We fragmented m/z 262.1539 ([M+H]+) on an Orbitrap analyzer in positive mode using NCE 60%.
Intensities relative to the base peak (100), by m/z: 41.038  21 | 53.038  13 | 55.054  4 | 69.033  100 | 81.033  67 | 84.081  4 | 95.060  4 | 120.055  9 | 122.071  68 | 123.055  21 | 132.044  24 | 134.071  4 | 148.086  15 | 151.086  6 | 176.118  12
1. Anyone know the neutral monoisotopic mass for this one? 261.1477
2. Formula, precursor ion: C14H20N3O2+
3. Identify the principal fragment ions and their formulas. 132.044 C8H6NO+, 122.071 C6H8N3+, 81.033 C5H5O+, 69.033 C4H5O+, 41.038 C3H5+
4. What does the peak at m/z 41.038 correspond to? C3H5+
5. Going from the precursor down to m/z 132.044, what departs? C6H14N2O
6. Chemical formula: C14H19N3O2
7. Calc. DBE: 7
8. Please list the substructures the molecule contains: amide, alcohol, aniline nitrogen, pyridine, piperidine
9. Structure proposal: O=C(Nc1cccnc1N1CCC(O)CC1)C1CC1
